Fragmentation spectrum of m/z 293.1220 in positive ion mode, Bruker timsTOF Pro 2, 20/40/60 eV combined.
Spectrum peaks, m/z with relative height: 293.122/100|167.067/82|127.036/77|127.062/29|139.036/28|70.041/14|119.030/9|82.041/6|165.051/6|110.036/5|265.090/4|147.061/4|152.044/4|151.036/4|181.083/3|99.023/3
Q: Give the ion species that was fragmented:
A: [M+H]+
Q: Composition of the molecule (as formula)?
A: C14H14F2N4O
Q: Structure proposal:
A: c1cn(CC(=O)NC2(c3ccc(F)cc3F)CCC2)nn1
Q: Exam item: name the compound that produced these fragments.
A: N-[1-(2,4-difluorophenyl)cyclobutyl]-2-(1H-1,2,3-triazol-1-yl)acetamide
